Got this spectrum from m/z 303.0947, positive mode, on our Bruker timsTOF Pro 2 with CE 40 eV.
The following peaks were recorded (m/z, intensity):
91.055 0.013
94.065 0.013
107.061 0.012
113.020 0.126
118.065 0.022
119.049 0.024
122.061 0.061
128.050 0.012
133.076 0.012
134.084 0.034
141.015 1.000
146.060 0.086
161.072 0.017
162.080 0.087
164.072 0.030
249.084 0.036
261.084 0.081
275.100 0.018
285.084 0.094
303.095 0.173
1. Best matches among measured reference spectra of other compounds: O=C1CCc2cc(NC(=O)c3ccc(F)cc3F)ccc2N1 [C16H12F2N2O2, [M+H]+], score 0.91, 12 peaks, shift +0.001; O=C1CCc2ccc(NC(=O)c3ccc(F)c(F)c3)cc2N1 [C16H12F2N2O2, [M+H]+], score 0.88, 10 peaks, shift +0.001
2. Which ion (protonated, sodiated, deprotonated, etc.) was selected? [M+H]+
3. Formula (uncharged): C16H12F2N2O2
4. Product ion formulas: 285.084 C16H11F2N2O+; 141.015 C7H3F2O+; 113.020 C6H3F2+
5. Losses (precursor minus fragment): H2O (water) to 285.084
6. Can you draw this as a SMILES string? c1(C(=O)Nc2ccc3c(c2)CCC(=O)N3)cc(F)cc(F)c1
